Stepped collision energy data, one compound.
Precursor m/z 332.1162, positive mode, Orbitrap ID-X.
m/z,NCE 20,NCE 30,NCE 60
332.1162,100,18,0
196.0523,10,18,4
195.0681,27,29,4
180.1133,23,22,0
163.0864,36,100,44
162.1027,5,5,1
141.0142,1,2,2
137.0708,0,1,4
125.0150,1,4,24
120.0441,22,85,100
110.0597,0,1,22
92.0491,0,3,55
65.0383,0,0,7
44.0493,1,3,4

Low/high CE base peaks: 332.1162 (C17H19ClN3O2+) / 120.0441 (C7H6NO+).
1. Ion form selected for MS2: [M+H]+
2. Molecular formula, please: C17H18ClN3O2
3. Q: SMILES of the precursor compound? Cc1ccc(C(=O)NCCNC(=O)Cc2ccc(Cl)cc2)cn1
